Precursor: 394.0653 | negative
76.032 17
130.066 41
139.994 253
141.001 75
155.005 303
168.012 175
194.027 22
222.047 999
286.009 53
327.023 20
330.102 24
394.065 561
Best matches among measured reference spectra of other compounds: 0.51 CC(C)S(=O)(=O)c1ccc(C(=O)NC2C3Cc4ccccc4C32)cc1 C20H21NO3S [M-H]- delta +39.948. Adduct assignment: [M-H]-. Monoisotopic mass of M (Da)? 395.0722. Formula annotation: C15H17N5O4S2. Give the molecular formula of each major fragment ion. 168.012 C7H6NO2S-, 141.001 C6H5O2S-, 139.994 C4H2N3OS-. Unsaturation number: 10. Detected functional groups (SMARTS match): nitrile; sulfonamide; benzene ring; pyrazole. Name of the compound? N-(2-cyano-2-methylethyl)-4-{1H,2H,3H-pyrazolo[1,5-a]imidazole-1-sulfonyl}benzene-1-sulfonamide. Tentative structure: CC(C#N)CNS(=O)(=O)c1ccc(S(=O)(=O)N2CCn3nccc32)cc1. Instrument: Bruker timsTOF Pro 2. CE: 20/40/60 eV combined. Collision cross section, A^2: 186.9.
